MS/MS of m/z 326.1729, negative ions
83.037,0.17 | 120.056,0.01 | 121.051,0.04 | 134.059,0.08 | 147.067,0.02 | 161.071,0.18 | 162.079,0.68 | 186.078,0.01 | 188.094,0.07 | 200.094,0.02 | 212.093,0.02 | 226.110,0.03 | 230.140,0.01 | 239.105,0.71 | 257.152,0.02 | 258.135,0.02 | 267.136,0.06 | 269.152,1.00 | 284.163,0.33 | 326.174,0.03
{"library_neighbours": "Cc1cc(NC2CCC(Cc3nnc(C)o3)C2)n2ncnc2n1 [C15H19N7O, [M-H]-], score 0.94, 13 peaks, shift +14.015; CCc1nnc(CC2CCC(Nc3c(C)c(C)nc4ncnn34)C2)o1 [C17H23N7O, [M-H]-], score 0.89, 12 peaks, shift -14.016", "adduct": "[M-H]-", "neutral_mass": "327.1808", "formula": "C16H21N7O", "fragments": "284.163 C14H18N7-, 188.094 C9H10N5-, 162.079 C7H8N5-, 161.071 C9H9N2O-, 121.051 C5H5N4-", "smiles": "CCc1cc(NC2CCC(Cc3nnc(C)o3)C2)n2ncnc2n1", "instrument": "Bruker timsTOF Pro 2", "collision_energy": "40 eV", "ccs": "179.5"}
